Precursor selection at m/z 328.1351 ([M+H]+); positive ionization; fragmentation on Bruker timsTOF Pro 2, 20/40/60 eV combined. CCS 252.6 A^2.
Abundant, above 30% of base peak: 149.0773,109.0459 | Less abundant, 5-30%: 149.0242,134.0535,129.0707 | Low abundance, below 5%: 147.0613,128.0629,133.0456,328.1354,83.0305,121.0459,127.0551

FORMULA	C19H18FNO3
GROUPS	amide, benzene ring, aryl fluoride
SMILES	CN(C(=O)c1cccc2c1OCO2)C(c1ccc(F)cc1)C1CC1
NAME	N-[cyclopropyl(4-fluorophenyl)methyl]-N-methyl-1,3-dioxaindane-4-carboxamide
